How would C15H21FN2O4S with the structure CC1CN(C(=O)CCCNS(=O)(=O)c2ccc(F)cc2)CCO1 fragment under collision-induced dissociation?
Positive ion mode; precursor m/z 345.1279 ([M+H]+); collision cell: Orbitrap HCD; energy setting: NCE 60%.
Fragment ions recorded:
42.0337 (0.09); 70.0284 (0.83); 84.0805 (0.17); 102.0911 (0.69); 113.0394 (0.47); 123.0350 (0.62); 128.0704 (0.19); 170.1176 (1.00)
